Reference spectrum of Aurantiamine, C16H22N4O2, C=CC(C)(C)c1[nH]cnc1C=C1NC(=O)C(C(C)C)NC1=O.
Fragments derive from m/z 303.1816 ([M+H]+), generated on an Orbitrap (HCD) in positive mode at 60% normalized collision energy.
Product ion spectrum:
s (over 30%): 108.0556 [C5H6N3+],134.0713,147.0918 [C9H11N2+],149.1074,159.0917 [C10H11N2+],161.0948 [C9H11N3+],176.1185 [C10H14N3+],245.1037 [C12H13N4O2+].
